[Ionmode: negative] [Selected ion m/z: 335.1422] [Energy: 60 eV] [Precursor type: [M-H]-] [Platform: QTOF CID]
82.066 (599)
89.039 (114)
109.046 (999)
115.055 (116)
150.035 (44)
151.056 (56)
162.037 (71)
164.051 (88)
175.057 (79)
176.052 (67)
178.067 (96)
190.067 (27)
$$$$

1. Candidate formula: C17H21FN2O4
2. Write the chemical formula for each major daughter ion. 178.067 C10H9FNO-, 176.052 C10H7FNO-, 175.057 C11H8FO-, 164.051 C9H7FNO-, 162.037 C9H5FNO-, 109.046 C7H6F-, 89.039 C7H5-, 82.066 C5H8N-
3. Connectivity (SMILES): Cc1cc(F)ccc1C(=O)N1CCN(C2(C(=O)O)CCOC2)CC1
